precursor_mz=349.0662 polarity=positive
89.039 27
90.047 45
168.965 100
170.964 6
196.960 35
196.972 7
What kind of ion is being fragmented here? [M+H]+
What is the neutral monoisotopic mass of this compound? 348.0586
Based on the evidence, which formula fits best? C15H17BrN4O
Which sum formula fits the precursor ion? C15H18BrN4O+
What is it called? 1-(3-bromo-4-methylbenzoyl)-2-(1H-1,2,4-triazol-3-yl)piperidine
SMILES: Cc1ccc(C(=O)N2CCCCC2c2nc[nH]n2)cc1Br
Which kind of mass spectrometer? Bruker timsTOF Pro 2
Collision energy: 60 eV
Collision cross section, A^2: 173.0
